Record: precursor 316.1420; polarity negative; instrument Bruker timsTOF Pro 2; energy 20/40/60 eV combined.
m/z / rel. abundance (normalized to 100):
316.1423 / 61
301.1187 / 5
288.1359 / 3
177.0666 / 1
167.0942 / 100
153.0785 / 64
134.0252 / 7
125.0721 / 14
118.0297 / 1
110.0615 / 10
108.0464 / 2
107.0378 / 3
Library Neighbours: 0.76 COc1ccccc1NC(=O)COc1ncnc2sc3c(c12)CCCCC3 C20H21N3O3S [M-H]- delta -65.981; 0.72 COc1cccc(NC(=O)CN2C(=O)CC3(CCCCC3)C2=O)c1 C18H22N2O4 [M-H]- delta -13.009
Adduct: [M-H]-
Candidate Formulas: C10H22F3N5OS (-1.4 ppm), C15H19N5O3 (+1.5 ppm), C9H25Cl2N7O (-1.5 ppm), C12H26ClF2N3S (-3.6 ppm), C12H25F2NO4S (+6.4 ppm); 31 CHNOPSFCl formulas within 10 ppm
Formula: C15H19N5O3
Fragments: 301.1187 C14H15N5O3-; 167.0942 C7H11N4O-; 153.0785 C6H9N4O-; 134.0252 C7H4NO2-; 110.0615 C6H8NO-
Groups: amide; methoxy; benzene ring
Smiles: COc1ccc(NC(=O)Cn2nnnc2C2CCOCC2)cc1
